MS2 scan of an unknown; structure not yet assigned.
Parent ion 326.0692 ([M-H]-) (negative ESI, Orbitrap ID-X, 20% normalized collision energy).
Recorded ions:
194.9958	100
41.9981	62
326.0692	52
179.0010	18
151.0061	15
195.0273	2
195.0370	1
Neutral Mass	327.0775
Diagnostic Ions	41.9981 = cyanate
Formula	C17H14ClN3O2
Groups	amide; benzene ring; aryl chloride
Smiles	Cc1ccc(-c2nonc2NC(=O)c2cccc(Cl)c2)cc1C
